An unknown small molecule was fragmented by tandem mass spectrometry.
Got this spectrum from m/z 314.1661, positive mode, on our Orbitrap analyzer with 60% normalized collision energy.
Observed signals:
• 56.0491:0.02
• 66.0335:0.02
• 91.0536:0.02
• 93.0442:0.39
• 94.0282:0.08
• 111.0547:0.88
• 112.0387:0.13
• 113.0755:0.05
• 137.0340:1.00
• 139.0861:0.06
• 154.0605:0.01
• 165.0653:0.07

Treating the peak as [M+H]+ leaves a neutral of 314.1661 - 1.0073 = 313.1588 Da.
At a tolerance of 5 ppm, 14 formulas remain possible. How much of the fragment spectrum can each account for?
C8H18F3N9O +0.6 ppm, 38%
C18H20FN3O -0.7 ppm, 56%
C21H19N3 +3.0 ppm, 16%
C11H17F2N9 +4.2 ppm, 18%
C15H21F2N3O2 -4.3 ppm, 100%
The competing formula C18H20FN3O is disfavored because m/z 137.0340, explained by C15H21F2N3O2 as C6H5N2O2+, is not a subformula ion of it.
On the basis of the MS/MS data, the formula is C15H21F2N3O2 (-4.3 ppm; 6 rings and double bonds).
Given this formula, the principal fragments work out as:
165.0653 C8H9N2O2+, loss of C7H13F2N
139.0861 C7H11N2O+, loss of C8H11F2NO
137.0340 C6H5N2O2+, loss of C9H17F2N
113.0755 C7H10F+, loss of C8H12FN3O2
111.0547 C5H7N2O+, loss of C10H15F2NO
94.0282 C5H4NO+, loss of C10H18F2N2O
93.0442 C5H5N2+, loss of C10H17F2NO2
Cleavage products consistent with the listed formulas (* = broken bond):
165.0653 *C(=O)Nc1cccc(OCC)n1
139.0861 *Nc1cccc(OCC)n1
137.0340 *Oc1cccc(NC(*)=O)n1
111.0547 *Nc1cccc(O*)n1
Note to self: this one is CCOc1cccc(NC(=O)NC2(C)CCC(F)(F)CC2)n1, C15H21F2N3O2.
